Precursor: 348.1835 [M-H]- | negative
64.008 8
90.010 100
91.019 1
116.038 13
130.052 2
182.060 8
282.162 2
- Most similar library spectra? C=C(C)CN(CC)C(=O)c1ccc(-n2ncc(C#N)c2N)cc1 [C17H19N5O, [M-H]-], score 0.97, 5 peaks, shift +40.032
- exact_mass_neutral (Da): 349.1903
- Neutral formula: C20H23N5O
- Which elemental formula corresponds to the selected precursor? C20H22N5O-
- What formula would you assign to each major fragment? 90.010 C4N3-, 64.008 C3N2-
- Substructures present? amide, nitrile, benzene ring, pyrrolidine, pyrazole
- Inferred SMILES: N#Cc1cnn(-c2ccc(C(=O)N3CCCC3C3CCCC3)cc2)c1N
- Instrument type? Bruker timsTOF Pro 2
- Which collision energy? 60 eV
- CCS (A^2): 194.4
